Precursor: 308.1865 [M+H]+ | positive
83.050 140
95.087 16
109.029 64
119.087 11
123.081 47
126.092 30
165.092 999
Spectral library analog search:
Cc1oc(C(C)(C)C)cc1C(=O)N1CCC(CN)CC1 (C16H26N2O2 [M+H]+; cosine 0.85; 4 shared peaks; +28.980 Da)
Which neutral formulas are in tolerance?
C18H21N5 (-1.5 ppm), C17H25NO4 (+2.8 ppm), C15H30FNS2 (-3.7 ppm), C17H26ClN3 (-7.5 ppm), C14H29NO4S (-8.2 ppm); 15 CHNOPSFCl formulas within 10 ppm
Empirical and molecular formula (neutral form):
C17H25NO4
What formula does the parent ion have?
C17H26NO4+
Major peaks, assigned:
165.092 C10H13O2+, 109.029 C6H5O2+, 83.050 C5H7O+
Structure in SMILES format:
Cc1oc(C(C)(C)C)cc1C(=O)N1CCOC2(CCOC2)C1
Which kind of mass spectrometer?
Bruker timsTOF Pro 2
Collision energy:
40 eV
Collision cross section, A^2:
178.9
